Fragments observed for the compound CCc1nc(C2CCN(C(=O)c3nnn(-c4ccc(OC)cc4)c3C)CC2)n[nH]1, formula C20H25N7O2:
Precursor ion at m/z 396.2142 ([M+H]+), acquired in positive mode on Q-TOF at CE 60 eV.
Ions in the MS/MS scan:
77.039 6
98.072 5
117.059 14
122.061 5
124.088 11
136.088 7
145.053 26
147.069 100
148.077 21
160.077 17
164.120 10
173.049 23
174.093 14
175.064 18
188.071 13
190.088 11
CCS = 199.5
